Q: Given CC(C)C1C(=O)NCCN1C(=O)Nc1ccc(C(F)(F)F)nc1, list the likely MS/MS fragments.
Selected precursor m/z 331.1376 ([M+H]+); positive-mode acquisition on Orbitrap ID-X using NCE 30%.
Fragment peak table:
peak_mz	norm. int.
44.050	37
72.081	199
87.055	51
98.096	140
115.123	1000
141.102	88
143.118	78
169.097	63
187.031	26
189.027	619
232.069	160
303.143	37
